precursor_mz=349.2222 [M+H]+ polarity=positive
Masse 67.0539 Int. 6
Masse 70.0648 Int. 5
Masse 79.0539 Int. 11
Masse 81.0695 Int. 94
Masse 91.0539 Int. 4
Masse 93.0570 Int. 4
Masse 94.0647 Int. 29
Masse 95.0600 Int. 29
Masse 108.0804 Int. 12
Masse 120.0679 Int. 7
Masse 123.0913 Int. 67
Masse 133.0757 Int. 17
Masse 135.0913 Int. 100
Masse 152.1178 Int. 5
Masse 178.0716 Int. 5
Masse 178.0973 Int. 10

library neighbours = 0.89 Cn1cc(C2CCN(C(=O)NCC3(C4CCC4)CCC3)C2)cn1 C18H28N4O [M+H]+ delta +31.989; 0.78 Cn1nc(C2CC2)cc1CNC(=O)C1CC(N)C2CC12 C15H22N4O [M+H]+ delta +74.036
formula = C18H28N4O3
rdbe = 7
smiles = N(C(=O)N1CCC(c2cnn(C)c2)C1)C1CCC(C(=O)OCC)CC1
instrument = Orbitrap ID-X
collision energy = NCE 60%
